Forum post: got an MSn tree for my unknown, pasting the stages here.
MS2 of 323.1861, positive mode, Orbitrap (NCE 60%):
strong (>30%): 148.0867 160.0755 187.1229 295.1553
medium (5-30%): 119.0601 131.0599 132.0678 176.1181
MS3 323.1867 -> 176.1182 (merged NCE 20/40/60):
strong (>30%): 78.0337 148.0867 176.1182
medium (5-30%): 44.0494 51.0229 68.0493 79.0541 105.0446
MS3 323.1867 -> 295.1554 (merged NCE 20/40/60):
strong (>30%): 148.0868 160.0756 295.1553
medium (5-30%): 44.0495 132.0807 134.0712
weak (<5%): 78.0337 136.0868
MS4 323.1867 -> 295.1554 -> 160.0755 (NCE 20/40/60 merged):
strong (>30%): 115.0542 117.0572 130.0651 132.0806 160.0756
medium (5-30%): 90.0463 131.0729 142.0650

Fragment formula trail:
C19H23N4O+ -(C9H9NO)-> C10H14N3+
C19H23N4O+ -(C2H4)-> C17H19N4O+ -(C7H9N3)-> C10H10NO+
{"adduct": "[M+H]+", "formula": "C19H22N4O", "smiles": "O=c1cccc2n1CC1CC2CN(c2cc(C3CCC3)ncn2)C1"}
